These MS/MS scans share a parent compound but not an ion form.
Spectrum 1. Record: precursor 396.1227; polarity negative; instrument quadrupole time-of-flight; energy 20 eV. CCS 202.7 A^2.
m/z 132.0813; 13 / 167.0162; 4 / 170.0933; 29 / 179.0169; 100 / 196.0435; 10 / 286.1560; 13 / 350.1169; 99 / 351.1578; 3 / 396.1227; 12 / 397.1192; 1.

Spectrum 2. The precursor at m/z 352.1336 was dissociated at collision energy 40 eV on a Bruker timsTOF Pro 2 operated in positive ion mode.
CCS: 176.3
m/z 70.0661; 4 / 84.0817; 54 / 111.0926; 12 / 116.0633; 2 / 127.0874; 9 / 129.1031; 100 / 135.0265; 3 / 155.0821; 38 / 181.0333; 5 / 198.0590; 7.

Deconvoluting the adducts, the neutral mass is 351.1245 from 396.1227 as [M+HCOO]-, 351.1263 from 352.1336 as [M+H]+.
Formula: C16H21N3O4S
Fragments: from the [M+H]+ precursor, 155.0821 C7H11N2O2+; 129.1031 C6H13N2O+; 127.0874 C6H11N2O+; 111.0926 C6H11N2+; 84.0817 C5H10N+
Smiles: C1(=O)C(NC(=O)NCC2CS(=O)(=O)c3ccccc32)CCCN1C
Name: 3-[(1,1-dioxo-2,3-dihydro-1lambda6-benzothiophen-3-yl)methyl]-1-(1-methyl-2-oxopiperidin-3-yl)urea
